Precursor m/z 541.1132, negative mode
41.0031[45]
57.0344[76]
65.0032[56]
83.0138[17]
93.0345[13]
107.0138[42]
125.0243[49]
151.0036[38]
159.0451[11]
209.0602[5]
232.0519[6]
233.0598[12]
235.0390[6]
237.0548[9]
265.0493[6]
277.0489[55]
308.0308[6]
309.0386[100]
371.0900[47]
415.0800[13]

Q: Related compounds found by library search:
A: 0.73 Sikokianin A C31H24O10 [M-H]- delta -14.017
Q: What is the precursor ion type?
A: [M-H]-
Q: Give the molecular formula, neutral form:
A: C30H22O10
Q: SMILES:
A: O=C1c2c(O)cc(O)cc2OC(c2ccc(O)cc2)C1C1C(=O)c2c(O)cc(O)cc2OC1c1ccc(O)cc1
Q: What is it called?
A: Chamaejasmine
Q: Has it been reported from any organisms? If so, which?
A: Stellera chamaejasme, Wikstroemia sikokiana, Diphysa robinioides, Diphysa americana and 4 more
Q: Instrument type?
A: Orbitrap ID-X, MSn scans merged into one pseudo-MS2
Q: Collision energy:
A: stepped or merged NCE 20/30/40/60
